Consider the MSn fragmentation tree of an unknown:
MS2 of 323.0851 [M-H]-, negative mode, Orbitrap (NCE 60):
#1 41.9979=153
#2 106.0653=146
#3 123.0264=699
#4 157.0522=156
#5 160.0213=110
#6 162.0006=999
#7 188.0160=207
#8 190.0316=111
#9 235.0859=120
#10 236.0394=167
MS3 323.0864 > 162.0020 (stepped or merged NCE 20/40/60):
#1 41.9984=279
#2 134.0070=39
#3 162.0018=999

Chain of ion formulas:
C18H15N2O2S- -(C10H11NO)-> C8H4NOS-
1. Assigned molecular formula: C18H16N2O2S
2. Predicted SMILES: Cc1ccc(N2C(=O)CCSC23C(=O)Nc2ccccc23)cc1
